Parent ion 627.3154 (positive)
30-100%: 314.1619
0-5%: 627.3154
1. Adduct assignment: [2M+H]+
2. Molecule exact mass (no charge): 313.1539
3. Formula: C16H19N5O2
4. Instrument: Bruker timsTOF Pro 2
5. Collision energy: 20 eV
6. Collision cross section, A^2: 230.6
